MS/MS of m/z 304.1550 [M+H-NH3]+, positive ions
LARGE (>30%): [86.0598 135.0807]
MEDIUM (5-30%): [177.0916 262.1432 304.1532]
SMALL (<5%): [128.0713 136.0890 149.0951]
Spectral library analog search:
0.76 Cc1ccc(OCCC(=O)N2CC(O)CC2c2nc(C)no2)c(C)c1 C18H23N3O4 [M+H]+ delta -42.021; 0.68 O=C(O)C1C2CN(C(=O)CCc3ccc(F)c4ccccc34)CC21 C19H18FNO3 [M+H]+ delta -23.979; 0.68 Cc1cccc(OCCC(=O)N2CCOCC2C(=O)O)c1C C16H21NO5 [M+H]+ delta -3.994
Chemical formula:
C17H24N2O4
How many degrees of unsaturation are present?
7
Which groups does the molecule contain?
amide; methoxy; benzene ring; morpholine
Structure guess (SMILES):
COc1ccccc1C(C)CC(=O)N1CCOCC1CC(N)=O
MS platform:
Bruker timsTOF Pro 2
CE:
20 eV
Collision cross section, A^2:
162.8
